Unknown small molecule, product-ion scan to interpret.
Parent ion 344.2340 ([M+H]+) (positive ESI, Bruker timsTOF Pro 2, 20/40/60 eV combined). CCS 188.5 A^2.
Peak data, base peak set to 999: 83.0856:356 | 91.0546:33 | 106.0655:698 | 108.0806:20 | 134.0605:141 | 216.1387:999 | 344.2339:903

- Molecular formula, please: C20H29N3O2
- In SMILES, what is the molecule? C1CN(C(C)=O)CCN1Cc1ccccc1NC(=O)C1CCCCC1
